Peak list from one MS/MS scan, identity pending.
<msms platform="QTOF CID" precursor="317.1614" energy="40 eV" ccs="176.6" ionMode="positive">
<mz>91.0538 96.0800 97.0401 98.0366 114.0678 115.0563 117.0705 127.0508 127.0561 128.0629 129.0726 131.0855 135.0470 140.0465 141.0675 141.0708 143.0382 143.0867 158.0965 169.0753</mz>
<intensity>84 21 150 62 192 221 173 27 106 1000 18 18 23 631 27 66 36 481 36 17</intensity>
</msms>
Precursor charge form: [M+H]+. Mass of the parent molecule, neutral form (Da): 316.1535. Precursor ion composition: C16H21N4O3+. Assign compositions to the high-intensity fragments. 143.0867 C11H11+; 140.0465 C5H6N3O2+; 128.0629 C10H8+; 115.0563 C9H7+; 114.0678 C4H8N3O+. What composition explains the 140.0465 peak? C5H6N3O2+. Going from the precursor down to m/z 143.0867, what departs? C5H10N4O3. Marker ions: 91.0538 = benzyl/tropylium. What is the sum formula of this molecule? C16H20N4O3. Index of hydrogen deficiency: 9. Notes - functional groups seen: urea, benzene ring. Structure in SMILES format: Cc1nc(CNC(=O)NCC2CCOC2c2ccccc2)no1.
